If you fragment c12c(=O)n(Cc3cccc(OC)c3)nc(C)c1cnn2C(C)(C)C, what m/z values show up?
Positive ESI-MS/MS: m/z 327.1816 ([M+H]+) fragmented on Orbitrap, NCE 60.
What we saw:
strong (>30%): 121.0645 [C8H9O+]
medium (5-30%): 91.0539 [C7H7+] 163.0613 [C7H7N4O+]
weak (<5%): 95.0488 [C6H7O+] 152.0452
